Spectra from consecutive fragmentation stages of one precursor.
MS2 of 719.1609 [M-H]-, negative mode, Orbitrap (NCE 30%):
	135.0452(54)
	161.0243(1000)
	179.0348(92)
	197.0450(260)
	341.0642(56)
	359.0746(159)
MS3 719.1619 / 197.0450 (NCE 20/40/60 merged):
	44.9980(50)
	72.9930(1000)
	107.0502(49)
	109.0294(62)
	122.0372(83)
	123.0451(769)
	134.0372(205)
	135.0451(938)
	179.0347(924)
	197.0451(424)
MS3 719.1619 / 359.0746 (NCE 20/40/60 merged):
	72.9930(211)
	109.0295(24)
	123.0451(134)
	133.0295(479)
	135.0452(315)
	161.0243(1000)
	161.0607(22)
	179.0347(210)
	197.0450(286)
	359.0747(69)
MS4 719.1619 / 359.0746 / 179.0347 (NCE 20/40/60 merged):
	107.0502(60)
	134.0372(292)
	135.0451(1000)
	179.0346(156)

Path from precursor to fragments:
C36H31O16-, minus C27H22O11 gives C9H9O5-
C36H31O16-, minus C18H16O8 gives C18H15O8-, minus C9H8O4 gives C9H7O4-
{"formula": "C36H32O16", "np_class": "Shikimates and Phenylpropanoids / Lignans", "smiles": "O=C(OC(Cc1ccc(O)c(O)c1)C(=O)O)C1C(C(=O)OC(Cc2ccc(O)c(O)c2)C(=O)O)C(c2ccc(O)c(O)c2)C1c1ccc(O)c(O)c1", "name": "Sagerinic acid", "reported_from": "Salvia officinalis"}
